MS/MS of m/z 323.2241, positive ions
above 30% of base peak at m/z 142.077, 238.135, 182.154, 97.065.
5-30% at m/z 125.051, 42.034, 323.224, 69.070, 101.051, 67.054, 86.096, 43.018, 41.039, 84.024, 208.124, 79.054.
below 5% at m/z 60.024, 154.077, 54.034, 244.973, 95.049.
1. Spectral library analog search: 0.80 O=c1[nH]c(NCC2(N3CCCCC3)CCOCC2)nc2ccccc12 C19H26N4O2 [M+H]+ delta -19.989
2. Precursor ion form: [M+H]+
3. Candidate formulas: C17H27FN4O (-0.2 ppm), C17H35FS2 (+1.2 ppm), C20H26N4 (+3.3 ppm); 8 CHNOPSFCl formulas within 5 ppm
4. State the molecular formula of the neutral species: C17H27FN4O
5. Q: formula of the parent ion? C17H28FN4O+
6. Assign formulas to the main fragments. 238.135 C12H17FN3O+, 182.154 C11H20NO+, 142.077 C6H9FN3+, 125.051 C6H6FN2+, 97.065 C6H9O+
7. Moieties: tertiary amine, piperidine, pyrimidine, aryl fluoride
8. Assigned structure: Cc1nc(C)c(F)c(NCC2(N3CCCCC3)CCOCC2)n1
9. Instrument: Orbitrap ID-X, MSn scans merged into one pseudo-MS2
10. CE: NCE 20/30/40/60 merged
